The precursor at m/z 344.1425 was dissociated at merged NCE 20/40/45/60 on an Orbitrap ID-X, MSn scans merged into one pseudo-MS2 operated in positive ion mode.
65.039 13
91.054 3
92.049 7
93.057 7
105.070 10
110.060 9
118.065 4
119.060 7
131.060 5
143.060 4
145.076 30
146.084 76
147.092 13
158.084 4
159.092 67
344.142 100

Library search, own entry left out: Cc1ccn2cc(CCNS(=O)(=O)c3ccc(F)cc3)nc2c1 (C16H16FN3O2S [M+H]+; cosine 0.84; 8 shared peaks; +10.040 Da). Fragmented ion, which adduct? [M+H]+. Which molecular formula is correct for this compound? C18H21N3O2S. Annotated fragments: 159.092 C10H11N2+; 147.092 C9H11N2+; 146.084 C9H10N2+; 145.076 C9H9N2+; 105.070 C8H9+. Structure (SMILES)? c1ccc(C)c2nc(CCNS(=O)(=O)c3ccc(C)cc3C)cn12.
